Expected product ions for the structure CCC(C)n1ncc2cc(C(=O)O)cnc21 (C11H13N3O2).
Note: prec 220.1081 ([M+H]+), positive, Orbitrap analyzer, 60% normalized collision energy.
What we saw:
164.0455; 1.00
136.0505; 0.81
80.0493; 0.71
108.0443; 0.49
65.0384; 0.45
92.0493; 0.32
118.0399; 0.25
53.0384; 0.25
136.0393; 0.21
120.0555; 0.12
178.0610; 0.11
94.0648; 0.10
67.0539; 0.08
93.0446; 0.08
122.0598; 0.07
119.0239; 0.06
